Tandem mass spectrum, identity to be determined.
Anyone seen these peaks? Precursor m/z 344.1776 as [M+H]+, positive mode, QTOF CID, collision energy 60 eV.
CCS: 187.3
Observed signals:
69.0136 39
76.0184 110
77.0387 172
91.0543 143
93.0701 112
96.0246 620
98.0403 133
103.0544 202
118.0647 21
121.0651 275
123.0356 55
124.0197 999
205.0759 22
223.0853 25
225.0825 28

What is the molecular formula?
C19H22FN3O2
Tentative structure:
C(Cc1ccc(NC(=O)c2ccncc2F)cc1)N1CCC(O)CC1
